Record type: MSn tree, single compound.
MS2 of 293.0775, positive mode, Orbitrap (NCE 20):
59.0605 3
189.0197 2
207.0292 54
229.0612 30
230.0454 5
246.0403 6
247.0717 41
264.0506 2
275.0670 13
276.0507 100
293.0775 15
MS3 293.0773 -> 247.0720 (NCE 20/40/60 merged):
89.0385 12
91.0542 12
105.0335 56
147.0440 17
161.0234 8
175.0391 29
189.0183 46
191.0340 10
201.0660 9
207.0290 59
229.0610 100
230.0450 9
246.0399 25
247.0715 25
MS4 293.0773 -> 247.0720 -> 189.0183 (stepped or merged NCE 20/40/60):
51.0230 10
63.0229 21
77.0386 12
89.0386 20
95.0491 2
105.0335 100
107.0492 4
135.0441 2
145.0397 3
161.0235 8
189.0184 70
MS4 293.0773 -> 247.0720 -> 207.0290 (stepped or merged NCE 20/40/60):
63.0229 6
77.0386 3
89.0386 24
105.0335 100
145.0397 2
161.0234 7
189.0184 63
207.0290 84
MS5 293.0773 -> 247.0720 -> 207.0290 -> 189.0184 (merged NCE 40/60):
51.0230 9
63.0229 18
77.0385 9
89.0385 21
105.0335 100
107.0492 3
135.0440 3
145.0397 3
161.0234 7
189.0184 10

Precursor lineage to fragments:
C13H13N2O6+ -(CH2O2)-> C12H11N2O4+ -(C2H6N2)-> C10H5O4+
ADDUCT: [M+H]+
FORMULA: C13H12N2O6
SMILES: NC(CNC(=O)c1cc2ccc(O)cc2oc1=O)C(=O)O
NAME: HADA
